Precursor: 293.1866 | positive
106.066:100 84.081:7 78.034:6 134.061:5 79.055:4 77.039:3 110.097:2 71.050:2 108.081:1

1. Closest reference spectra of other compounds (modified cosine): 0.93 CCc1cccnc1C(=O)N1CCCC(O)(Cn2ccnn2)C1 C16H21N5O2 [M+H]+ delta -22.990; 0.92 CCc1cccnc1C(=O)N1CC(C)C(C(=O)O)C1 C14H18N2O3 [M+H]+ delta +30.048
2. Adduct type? [M+H]+
3. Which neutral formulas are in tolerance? C16H24N2O3 (+2.2 ppm), C14H29O4P (-3.5 ppm), C9H21FN8O2 (+7.4 ppm); 13 CHNOPSFCl formulas within 10 ppm
4. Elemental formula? C16H24N2O3
5. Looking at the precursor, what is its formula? C16H25N2O3+
6. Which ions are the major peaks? 134.061 C8H8NO+, 106.066 C7H8N+, 84.081 C5H10N+, 79.055 C6H7+, 78.034 C5H4N+
7. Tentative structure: CCc1cccnc1C(=O)N1CC(COC)OC(C)(C)C1
8. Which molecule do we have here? 4-(3-ethylpyridine-2-carbonyl)-6-(methoxymethyl)-2,2-dimethylmorpholine
9. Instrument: Bruker timsTOF Pro 2
10. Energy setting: 40 eV
11. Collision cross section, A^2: 166.6
